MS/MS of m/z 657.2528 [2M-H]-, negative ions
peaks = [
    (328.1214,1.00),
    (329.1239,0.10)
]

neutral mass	329.1297
formula	C15H23NO5S
instrument	Bruker timsTOF Pro 2
collision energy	20 eV
ccs	243.9
